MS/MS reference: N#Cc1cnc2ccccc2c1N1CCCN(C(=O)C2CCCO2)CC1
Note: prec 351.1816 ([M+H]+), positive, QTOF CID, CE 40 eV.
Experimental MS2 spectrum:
#1 71.050   0.44 <C4H7O+>
#2 84.082   0.24 <C5H10N+>
#3 112.076   0.25 <C6H10NO+>
#4 125.060   0.13 <C7H9O2+>
#5 169.077   0.23 <C11H9N2+>
#6 182.072   0.30 <C11H8N3+>
#7 182.118   0.36 <C10H16NO2+>
#8 196.087   1.00 <C12H10N3+>
#9 208.088   0.30 <C13H10N3+>
#10 210.103   0.51 <C13H12N3+>
#11 225.115   0.19 <C13H13N4+>
#12 253.145   0.80 <C15H17N4+>
CCS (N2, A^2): 178.7
